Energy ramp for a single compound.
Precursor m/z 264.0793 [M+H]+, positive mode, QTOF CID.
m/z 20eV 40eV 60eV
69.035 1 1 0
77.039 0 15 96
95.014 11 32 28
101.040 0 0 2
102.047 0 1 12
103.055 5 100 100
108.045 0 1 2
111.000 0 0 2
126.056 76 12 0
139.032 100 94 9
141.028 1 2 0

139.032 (C8H8Cl+) is most intense at low collision energy but is overtaken by 103.055 (C8H7+) at high collision energy.
Fragment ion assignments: 139.032 C8H8Cl+, 126.056 C6H8NO2+, 103.055 C8H7+, 102.047 C8H6+, 95.014 C5H3O2+, 77.039 C6H5+
Formula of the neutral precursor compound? C14H14ClNO2
Enter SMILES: CC(c1ccc(Cl)cc1)N(C)C(=O)c1ccoc1
